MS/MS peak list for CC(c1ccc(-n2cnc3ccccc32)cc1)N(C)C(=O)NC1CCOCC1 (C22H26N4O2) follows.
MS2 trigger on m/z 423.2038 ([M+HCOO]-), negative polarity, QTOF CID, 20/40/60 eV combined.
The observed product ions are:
117.0450 17
193.0772 100
377.1986 91
CCS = 211.8
